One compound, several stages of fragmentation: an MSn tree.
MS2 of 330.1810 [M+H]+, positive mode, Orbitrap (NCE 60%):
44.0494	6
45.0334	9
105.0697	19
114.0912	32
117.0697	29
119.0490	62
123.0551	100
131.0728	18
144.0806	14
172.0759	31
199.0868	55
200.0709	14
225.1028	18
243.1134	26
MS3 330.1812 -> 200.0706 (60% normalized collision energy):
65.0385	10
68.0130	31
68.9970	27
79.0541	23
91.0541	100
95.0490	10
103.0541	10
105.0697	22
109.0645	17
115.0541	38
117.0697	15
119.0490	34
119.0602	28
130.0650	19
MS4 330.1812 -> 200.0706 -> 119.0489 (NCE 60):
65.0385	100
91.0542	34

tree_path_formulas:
C18H24N3O3+ -(C6H14N2O)-> C12H10NO2+
formula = C18H23N3O3
smiles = Cc1ccc(-c2cc(CC(=O)NCCN3CCOCC3)no2)cc1
